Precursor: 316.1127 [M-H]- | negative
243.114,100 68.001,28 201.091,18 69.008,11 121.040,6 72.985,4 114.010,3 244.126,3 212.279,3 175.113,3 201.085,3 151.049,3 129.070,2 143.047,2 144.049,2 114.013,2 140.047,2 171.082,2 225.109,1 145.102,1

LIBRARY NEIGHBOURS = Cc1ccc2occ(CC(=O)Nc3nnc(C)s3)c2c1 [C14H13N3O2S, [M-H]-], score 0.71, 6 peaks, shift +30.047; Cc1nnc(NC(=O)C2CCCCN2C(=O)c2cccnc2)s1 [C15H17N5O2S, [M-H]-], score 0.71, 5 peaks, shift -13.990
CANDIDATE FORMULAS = C14H13F2N7 (-0.2 ppm), C16H19N3O2S (+0.6 ppm), C13H20FN3O3S (-3.0 ppm), C14H24NO3PS (-4.7 ppm); 48 CHNOPSFCl formulas within 10 ppm
FORMULA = C16H19N3O2S
FRAGMENTS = 201.091 C13H13O2-
SMILES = Cc1nnc(NC(=O)C2(c3ccccc3C)CCOCC2)s1
NAME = N-(5-methyl-1,3,4-thiadiazol-2-yl)-4-(2-methylphenyl)oxane-4-carboxamide
INSTRUMENT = Bruker timsTOF Pro 2
COLLISION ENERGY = 60 eV
CCS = 187.1
